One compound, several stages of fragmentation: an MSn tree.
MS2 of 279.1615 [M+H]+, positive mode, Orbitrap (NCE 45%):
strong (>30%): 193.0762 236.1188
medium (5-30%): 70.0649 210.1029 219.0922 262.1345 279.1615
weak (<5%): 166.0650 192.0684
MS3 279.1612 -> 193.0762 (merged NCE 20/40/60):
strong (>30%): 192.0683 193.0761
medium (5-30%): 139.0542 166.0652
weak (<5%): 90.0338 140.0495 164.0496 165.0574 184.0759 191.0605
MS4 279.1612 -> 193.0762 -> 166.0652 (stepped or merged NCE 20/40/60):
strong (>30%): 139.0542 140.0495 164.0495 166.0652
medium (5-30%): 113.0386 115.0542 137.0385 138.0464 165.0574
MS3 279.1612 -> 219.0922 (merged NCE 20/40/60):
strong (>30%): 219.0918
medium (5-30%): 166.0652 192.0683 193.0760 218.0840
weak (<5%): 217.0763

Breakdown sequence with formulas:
C17H19N4+ -(C4H10N2)-> C13H9N2+ -(CHN)-> C12H8N+
C17H19N4+ -(C2H8N2)-> C15H11N2+
Formula: C17H18N4
Smiles: c1ccc2c(c1)N=C(N1CCNCC1)c1ccccc1N2
Name: DREADD agonist 21
